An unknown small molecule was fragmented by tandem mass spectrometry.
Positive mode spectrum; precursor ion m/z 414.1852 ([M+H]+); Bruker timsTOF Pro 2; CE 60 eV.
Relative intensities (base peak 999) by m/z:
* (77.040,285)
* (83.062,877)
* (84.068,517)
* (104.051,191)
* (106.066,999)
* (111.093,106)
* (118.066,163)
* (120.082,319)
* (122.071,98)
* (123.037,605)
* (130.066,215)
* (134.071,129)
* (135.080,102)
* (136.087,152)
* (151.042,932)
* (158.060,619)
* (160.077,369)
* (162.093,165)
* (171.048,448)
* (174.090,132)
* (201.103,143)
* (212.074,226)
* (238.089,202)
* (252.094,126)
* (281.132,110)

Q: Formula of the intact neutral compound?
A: C20H21F2N7O
Q: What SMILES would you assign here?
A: c1cccc(N2CCC(N3CCN(c4ccc5nnc(C(F)F)n5n4)CC3)C2=O)c1
